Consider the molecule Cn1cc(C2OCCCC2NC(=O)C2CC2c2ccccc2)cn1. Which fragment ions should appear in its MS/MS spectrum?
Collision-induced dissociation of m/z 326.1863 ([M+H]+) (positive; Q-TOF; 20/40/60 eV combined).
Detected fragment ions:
major [30-100%] | 165.1030 [C9H13N2O+]
moderate [5-30%] | 91.0551 [C7H7+],95.0611 [C5H7N2+],109.0769 [C6H9N2+],115.0552 [C9H7+],117.0709 [C9H9+],127.0553 [C10H7+],137.0716 [C7H9N2O+],145.0655 [C10H9O+]
minor [0-5%] | 83.0606 [C4H7N2+],182.1288 [C9H16N3O+],326.1862 [C19H24N3O2+]
CCS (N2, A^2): 185.0
